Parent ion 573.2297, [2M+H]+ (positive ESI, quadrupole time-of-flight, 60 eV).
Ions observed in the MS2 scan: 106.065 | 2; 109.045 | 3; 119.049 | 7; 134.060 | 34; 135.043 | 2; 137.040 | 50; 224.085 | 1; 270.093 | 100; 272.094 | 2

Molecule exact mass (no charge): 286.1118
Elemental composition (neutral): C16H15FN2O2
Which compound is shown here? N-[(3-carbamoylphenyl)methyl]-5-fluoro-2-methylbenzamide
Proposed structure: Cc1ccc(F)cc1C(=O)NCc1cccc(C(N)=O)c1
